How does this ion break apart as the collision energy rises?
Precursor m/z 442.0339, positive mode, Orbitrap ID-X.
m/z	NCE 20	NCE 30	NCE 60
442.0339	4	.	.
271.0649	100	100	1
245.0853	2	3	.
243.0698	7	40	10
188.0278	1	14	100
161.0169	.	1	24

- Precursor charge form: [M+H]+
- Assign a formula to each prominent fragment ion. 271.0649 C13H11N4OS+, 243.0698 C12H11N4S+
- Determine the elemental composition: C19H16BrN5OS
- What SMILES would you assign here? CCc1nnc2c(SCC(=O)Nc3ccccc3Br)nc3ccccc3n12
